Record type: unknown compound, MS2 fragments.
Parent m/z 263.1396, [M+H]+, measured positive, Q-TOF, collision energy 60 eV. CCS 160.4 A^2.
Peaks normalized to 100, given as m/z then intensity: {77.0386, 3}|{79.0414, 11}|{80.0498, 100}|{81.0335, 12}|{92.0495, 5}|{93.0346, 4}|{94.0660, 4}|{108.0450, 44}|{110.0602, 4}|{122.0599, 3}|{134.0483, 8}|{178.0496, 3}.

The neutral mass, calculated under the [M+H]+ assumption, is 263.1396 - 1.0073 = 262.1323 Da.
Against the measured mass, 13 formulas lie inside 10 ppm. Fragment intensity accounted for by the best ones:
C7H18N8OS -0.4 ppm, 95%
C14H18N2O3 +2.2 ppm, 100%
C8H19N6O2P +6.2 ppm, 100%
C7H15FN8O2 +8.1 ppm, 100%
Rather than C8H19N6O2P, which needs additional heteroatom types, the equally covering C14H18N2O3 is selected (+2.2 ppm, RDBE 7).
MS2 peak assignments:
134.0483 C7H6N2O+, loss of C7H13O2
110.0602 C6H8NO+, loss of C8H11NO2
108.0450 C6H6NO+, loss of C8H13NO2
94.0660 C6H8N+, loss of C8H11NO3
93.0346 C6H5O+, loss of C8H14N2O2
92.0495 C6H6N+, loss of C8H13NO3
81.0335 C5H5O+, loss of C9H14N2O2
80.0498 C5H6N+, loss of C9H13NO3
79.0414 C5H5N+, loss of C9H14NO3
Possible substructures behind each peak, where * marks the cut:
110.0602 *C(=O)N(C)CC1CC1
108.0450 *Nc1ccc(O)c(*)c1
93.0346 *c1ccc(O)c(*)c1
Best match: CC(=O)Nc1ccc(O)c(C(=O)N(C)CC2CC2)c1 [C14H18N2O3]
Be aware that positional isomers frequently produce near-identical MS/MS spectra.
